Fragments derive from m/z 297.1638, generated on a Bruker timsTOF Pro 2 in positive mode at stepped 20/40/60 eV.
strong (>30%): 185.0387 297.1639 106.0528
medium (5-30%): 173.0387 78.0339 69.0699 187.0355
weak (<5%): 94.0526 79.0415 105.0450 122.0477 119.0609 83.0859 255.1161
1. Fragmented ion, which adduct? [M+H]+
2. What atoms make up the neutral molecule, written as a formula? C15H24N2O2S
3. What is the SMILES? CC(C)C1CN(c2ccc(S(C)(=O)=O)cn2)C1C(C)C
